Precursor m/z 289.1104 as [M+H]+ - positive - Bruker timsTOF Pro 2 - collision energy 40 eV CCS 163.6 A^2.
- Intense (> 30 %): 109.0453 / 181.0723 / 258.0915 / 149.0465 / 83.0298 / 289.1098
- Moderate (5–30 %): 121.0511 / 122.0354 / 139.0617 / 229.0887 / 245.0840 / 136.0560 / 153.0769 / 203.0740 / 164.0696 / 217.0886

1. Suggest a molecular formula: C14H13FN4O2
2. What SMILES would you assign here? COCc1cc(Oc2cc(F)ccc2C)n2ncnc2n1
